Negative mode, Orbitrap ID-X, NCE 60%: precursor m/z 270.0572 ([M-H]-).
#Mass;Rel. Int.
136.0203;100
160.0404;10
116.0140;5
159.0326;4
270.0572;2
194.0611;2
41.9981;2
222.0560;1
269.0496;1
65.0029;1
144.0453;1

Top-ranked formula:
C15H10FNO3
Give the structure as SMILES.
Oc1ccc(-c2nc3cc(O)cc(C=C)c3o2)cc1F
Compound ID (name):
Prinaberel
